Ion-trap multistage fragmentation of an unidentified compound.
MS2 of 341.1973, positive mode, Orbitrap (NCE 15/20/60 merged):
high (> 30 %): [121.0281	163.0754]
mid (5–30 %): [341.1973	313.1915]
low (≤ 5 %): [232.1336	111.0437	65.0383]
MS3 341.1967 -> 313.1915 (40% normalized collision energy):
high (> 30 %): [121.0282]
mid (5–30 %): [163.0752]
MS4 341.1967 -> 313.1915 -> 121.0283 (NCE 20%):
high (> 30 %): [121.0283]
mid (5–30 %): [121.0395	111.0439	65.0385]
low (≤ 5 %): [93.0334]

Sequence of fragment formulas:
C19H25N4O2+ -(N2)-> C19H25N2O2+ -(C12H20N2)-> C7H5O2+
Question: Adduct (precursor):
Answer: [M+H]+
Question: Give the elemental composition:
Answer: C19H24N4O2
Question: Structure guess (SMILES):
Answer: C1C(n2cc(C3CC3)nn2)CCN1C(=O)c1ccc(OC(C)C)cc1
